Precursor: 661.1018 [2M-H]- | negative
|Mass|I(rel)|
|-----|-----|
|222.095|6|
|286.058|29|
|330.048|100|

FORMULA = C13H17NO5S2
FRAGMENTS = 330.048 C13H16NO5S2-; 286.058 C12H16NO3S2-
SMILES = C(=O)(O)c1cc(S(=O)(=O)N2CCC(C3(O)CC3)CC2)cs1
NAME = 4-{[4-(1-hydroxycyclopropyl)piperidin-1-yl]sulfonyl}thiophene-2-carboxylic acid
INSTRUMENT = Bruker timsTOF Pro 2
COLLISION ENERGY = 20 eV
CCS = 239.1
